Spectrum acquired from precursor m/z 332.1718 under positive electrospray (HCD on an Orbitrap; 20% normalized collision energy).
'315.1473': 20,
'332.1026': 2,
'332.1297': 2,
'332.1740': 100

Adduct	[M+H]+
Neutral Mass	331.1644
Formula	C16H21N5O3
Smiles	Cc1cnc2c(c1N1CCC(C(N)=O)CC1)c(=O)n(C)c(=O)n2C
